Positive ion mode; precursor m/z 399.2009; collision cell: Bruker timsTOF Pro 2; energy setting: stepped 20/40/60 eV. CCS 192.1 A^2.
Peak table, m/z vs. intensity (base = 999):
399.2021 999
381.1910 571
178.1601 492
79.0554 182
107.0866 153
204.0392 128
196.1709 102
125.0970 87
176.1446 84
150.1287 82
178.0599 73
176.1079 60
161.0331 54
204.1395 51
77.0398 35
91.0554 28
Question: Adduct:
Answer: [M+H]+
Question: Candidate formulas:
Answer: C19H25F3N4O2 (+1.7 ppm), C23H33Cl2F (-1.8 ppm), C17H30N6OS2 (+3.4 ppm), C17H27FN6O2S (+9.0 ppm); 86 CHNOPSFCl formulas within 10 ppm
Question: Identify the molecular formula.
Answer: C19H25F3N4O2
Question: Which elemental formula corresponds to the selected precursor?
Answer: C19H26F3N4O2+
Question: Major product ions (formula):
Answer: 381.1910 C19H24F3N4O+, 204.0392 C7H5F3N3O+, 196.1709 C12H22NO+, 161.0331 C6H4F3N2+, 125.0970 C8H13O+
Question: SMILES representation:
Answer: CC1(C)CN(C(=O)NCc2nccc(C(F)(F)F)n2)CC2(CC3CCC2C3)O1
